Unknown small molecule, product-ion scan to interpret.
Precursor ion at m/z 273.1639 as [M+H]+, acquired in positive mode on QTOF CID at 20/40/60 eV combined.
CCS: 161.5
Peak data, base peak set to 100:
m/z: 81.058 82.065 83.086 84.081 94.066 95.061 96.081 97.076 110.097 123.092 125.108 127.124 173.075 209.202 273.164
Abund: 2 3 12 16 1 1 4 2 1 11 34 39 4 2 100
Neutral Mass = 272.1558
Precursor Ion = C13H25N2O2S+
Fragments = 127.124 C7H15N2+; 125.108 C7H13N2+; 123.092 C7H11N2+; 84.081 C5H10N+; 83.086 C6H11+
Formula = C13H24N2O2S
Rdbe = 3
Groups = tertiary amine; sulfonamide; piperazine; pyrrolidine
Name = 2-(cyclohexanesulfonyl)-octahydropyrrolo[1,2-a]pyrazine
Smiles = O=S(=O)(C1CCCCC1)N1CCN2CCCC2C1
